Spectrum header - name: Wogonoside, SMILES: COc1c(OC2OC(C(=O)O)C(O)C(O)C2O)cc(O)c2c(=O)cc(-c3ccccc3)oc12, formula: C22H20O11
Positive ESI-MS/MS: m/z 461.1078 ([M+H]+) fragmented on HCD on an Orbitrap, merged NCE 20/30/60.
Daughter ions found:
(270.0527, 79) [C15H10O5+] (271.0605, 3) [C15H11O5+] (285.0763, 100) [C16H13O5+]
